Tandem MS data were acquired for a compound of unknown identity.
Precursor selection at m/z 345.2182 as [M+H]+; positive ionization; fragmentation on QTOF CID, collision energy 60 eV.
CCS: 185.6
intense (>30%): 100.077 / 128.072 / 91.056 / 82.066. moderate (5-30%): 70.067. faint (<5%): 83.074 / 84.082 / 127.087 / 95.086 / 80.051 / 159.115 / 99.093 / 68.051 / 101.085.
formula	C20H28N2O3
groups	carboxylic acid, amide, tertiary amine, benzene ring, pyrrolidine
smiles	O=C(CN1CCCC1C(=O)O)NCC1(c2ccccc2)CCCCC1
name	1-({[(1-phenylcyclohexyl)methyl]carbamoyl}methyl)pyrrolidine-2-carboxylic acid
